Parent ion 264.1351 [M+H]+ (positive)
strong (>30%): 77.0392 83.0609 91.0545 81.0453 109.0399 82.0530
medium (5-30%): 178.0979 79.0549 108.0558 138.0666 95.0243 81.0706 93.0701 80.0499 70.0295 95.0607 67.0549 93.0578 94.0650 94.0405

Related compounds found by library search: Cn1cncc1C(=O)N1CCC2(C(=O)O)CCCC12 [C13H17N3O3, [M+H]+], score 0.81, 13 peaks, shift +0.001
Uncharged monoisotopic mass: 263.1270
Neutral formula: C13H17N3O3
Neutral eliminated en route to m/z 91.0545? C6H11N3O3
What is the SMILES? Cn1cncc1C(=O)N1CC(C(=O)O)C(C2CC2)C1
Common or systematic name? rac-(3R,4R)-4-cyclopropyl-1-(1-methyl-1H-imidazole-5-carbonyl)pyrrolidine-3-carboxylic acid
Which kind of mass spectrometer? Bruker timsTOF Pro 2
Which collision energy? 60 eV
CCS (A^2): 162.4
